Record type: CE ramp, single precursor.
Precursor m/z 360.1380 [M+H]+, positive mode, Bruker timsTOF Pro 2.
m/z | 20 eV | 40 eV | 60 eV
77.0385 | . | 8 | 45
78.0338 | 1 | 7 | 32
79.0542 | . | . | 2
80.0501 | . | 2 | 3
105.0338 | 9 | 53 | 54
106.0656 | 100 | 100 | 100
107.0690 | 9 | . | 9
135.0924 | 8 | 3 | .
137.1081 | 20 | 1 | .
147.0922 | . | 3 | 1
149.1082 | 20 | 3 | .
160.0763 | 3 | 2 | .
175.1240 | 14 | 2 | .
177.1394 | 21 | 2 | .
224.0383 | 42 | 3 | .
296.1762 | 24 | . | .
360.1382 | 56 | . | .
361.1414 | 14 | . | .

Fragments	224.0383 C10H10NO3S+, 137.1081 C8H13N2+, 106.0656 C7H8N+, 105.0338 C7H5O+, 78.0338 C5H4N+, 77.0385 C6H5+
Formula	C18H21N3O3S
Smiles	CC(c1ccccn1)N(C)S(=O)(=O)C1CN(C(=O)c2ccccc2)C1
